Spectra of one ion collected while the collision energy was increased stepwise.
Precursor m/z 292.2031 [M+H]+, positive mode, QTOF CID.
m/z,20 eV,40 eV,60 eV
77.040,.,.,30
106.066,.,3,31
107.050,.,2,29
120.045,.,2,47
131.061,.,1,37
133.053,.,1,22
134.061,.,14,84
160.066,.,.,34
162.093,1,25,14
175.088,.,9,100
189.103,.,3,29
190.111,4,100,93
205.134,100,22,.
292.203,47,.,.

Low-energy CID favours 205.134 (C12H17N2O+), whereas high-energy CID favours 175.088 (C10H11N2O+).
Fragments: 205.134 C12H17N2O+; 190.111 C11H14N2O+; 189.103 C11H13N2O+; 175.088 C10H11N2O+; 162.093 C10H12NO+; 134.061 C8H8NO+; 133.053 C8H7NO+; 120.045 C7H6NO+
Formula: C16H25N3O2
Smiles: CCNC(=O)CCN1CCN(c2ccccc2OC)CC1
